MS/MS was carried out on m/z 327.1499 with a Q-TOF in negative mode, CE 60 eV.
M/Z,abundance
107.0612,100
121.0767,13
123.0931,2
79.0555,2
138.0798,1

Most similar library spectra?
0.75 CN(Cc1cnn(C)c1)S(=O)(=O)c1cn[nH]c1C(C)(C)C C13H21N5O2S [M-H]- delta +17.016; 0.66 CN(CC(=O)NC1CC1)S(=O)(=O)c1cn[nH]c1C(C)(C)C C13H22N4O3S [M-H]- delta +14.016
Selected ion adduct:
[M-H]-
Elemental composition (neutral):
C14H24N4O3S
Fragment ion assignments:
121.0767 C7H9N2-, 107.0612 C6H7N2-
Elucidated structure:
CC(=O)NC1CCCN(S(=O)(=O)c2cn[nH]c2C(C)(C)C)C1
